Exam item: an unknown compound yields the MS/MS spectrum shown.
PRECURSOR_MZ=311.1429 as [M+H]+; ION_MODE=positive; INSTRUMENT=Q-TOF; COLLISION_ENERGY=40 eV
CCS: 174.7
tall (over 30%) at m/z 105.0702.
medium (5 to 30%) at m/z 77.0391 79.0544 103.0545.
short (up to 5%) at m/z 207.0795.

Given [M+H]+, one obtains M = 311.1429 - 1.0073 = 310.1356 Da.
Formula: C15H22N2O3S, +1.6 ppm, RDBE 6 (one of 37 candidates at 10 ppm).
Interpreting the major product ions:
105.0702 C8H9+, loss of C7H14N2O3S
103.0545 C8H7+, loss of C7H16N2O3S
79.0544 C6H7+, loss of C9H16N2O3S
77.0391 C6H5+, loss of C9H18N2O3S; phenyl
The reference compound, C(C(=O)NC1CCS(=O)(=O)C1)N(C)C(C)c1ccccc1, has the formula C15H22N2O3S.
